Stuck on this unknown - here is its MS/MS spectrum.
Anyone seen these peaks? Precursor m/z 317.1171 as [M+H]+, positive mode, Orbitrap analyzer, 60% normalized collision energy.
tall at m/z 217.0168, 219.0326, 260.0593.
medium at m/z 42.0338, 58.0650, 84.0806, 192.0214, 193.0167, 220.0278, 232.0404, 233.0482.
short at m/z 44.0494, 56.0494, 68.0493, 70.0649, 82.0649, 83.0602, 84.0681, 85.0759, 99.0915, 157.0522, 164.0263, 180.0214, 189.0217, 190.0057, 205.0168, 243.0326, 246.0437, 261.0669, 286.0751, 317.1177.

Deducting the [M+H]+ adduct from the precursor gives 317.1171 - 1.0073 = 316.1098 Da.
Taking C16H17ClN4O from the 31 candidates at 5 ppm (+2.3 ppm error, RDBE 10).
Explained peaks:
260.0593 C13H11ClN3O+, loss of C3H7N
219.0326 C11H8ClN2O+, loss of C5H10N2
217.0168 C11H6ClN2O+, loss of C5H12N2
84.0806 C5H10N+, loss of C11H8ClN3O
58.0650 C3H8N+, loss of C13H10ClN3O
Thus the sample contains H4 Receptor antagonist 1 (C16H17ClN4O), drawn as c1cc2oc3c(N4CCN(C)CC4)nc(C)nc3c2cc1Cl.
